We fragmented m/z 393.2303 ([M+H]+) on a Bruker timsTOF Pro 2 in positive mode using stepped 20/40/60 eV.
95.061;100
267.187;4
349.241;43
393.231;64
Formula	C20H29FN4O3
Precursor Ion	C20H30FN4O3+
Fragments	349.241 C19H30FN4O+; 267.187 C15H24FN2O+; 95.061 C5H7N2+
Neutral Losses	CO2 (carbon dioxide) to 349.241
Groups	carboxylic acid, amide, tertiary amine, pyrrolidine, pyrazole
Smiles	CN(CC1CC(F)CN1Cc1cnn(C)c1)C(=O)C1(C(=O)O)CC2CCC1C2
